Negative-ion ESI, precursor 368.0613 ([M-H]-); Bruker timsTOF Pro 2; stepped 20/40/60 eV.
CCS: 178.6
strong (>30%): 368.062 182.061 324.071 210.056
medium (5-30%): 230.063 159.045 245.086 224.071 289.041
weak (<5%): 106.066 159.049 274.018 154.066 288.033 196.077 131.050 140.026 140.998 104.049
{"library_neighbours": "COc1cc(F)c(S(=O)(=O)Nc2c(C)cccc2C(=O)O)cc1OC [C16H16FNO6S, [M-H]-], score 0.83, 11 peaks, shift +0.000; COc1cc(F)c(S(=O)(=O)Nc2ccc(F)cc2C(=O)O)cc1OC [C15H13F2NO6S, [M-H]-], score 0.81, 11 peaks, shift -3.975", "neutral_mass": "369.0682", "candidate_formulas": "C16H16FNO6S (+0.9 ppm), C9H11ClF3N9O2 (+2.6 ppm), C9H17Cl2N9OS (+8.7 ppm); 138 CHNOPSFCl formulas within 10 ppm", "formula": "C16H16FNO6S", "precursor_ion": "C16H15FNO6S-", "neutral_losses": "CO2 (carbon dioxide) to 324.071", "smiles": "COc1cc(F)c(S(=O)(=O)Nc2ccc(C)cc2C(=O)O)cc1OC"}
